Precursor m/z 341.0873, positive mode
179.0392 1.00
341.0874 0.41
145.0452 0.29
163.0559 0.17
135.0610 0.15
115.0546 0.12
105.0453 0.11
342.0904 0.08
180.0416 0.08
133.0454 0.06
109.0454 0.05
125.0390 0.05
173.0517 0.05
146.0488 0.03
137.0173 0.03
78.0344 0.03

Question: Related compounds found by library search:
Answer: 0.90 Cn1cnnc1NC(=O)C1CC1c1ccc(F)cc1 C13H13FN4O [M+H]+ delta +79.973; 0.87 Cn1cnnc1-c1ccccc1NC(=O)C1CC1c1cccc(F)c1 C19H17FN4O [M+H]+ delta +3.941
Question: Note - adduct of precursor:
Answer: [M+H]+
Question: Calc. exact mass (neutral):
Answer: 340.0794
Question: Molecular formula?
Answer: C17H13FN4OS
Question: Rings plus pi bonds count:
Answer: 13
Question: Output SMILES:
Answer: C(=O)(Nc1nnc(-c2ccccn2)s1)C1CC1c1ccc(F)cc1
Question: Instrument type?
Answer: Bruker timsTOF Pro 2
Question: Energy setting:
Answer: stepped 20/40/60 eV
Question: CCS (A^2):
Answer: 184.5
